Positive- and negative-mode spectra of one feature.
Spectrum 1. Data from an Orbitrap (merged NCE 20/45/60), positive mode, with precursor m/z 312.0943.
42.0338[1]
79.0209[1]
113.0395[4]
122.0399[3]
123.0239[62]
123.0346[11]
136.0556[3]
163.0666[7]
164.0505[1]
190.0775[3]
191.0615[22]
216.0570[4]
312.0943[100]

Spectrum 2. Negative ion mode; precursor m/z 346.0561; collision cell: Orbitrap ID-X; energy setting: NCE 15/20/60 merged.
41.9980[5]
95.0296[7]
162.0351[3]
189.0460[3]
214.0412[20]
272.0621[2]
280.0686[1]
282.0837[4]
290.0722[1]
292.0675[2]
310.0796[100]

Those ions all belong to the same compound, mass 311.0870 from 312.0943 as [M+H]+; 311.0867 from 346.0561 as [M+Cl]-.
Q: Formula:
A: C17H11F2N3O
Q: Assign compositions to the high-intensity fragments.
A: from the [M+Cl]- precursor, 310.0796 C17H10F2N3O-; 282.0837 C16H10F2N3-; 95.0296 C6H4F-; 41.9980 CNO-
Q: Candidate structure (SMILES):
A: O=C(Nc1cnc(-c2ccc(F)cc2)nc1)c1ccc(F)cc1
Q: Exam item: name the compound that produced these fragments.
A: 4-fluoro-N-[2-(4-fluorophenyl)pyrimidin-5-yl]benzamide
